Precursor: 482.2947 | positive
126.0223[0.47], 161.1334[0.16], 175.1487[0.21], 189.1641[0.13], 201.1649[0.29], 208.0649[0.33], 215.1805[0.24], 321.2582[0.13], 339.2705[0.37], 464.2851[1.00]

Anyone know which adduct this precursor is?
[M+H-H2O]+
Formula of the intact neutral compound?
C26H45NO6S
Interpreted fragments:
464.2851 C26H42NO4S+, 321.2582 C24H33+, 215.1805 C16H23+, 208.0649 C7H14NO4S+, 201.1649 C15H21+, 175.1487 C13H19+, 161.1334 C12H17+, 126.0223 C2H8NO3S+
Into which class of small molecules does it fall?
Bile acids, alcohols and derivatives
What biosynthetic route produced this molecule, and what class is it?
Terpenoids > Steroids
What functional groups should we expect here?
amide; alcohol; sulfonic acid; steroid-type tetracycle
Inferred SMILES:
CC(CCC(=O)NCCS(=O)(=O)O)C1CCC2C3C(O)CC4CC(O)CCC4(C)C3CCC12C
Typical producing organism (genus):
Homo
Instrument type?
Orbitrap ID-X
Collision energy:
NCE 20%
